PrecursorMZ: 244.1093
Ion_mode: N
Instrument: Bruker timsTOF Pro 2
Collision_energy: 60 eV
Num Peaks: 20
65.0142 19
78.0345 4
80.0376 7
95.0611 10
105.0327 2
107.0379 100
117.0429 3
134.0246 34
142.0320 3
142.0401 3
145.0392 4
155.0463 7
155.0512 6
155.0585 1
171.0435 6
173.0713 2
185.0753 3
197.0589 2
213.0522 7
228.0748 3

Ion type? [M-H]-. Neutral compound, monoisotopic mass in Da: 245.1164. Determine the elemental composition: C13H15N3O2. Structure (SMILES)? CCc1cc(C(=O)Nc2ccccc2OC)[nH]n1.
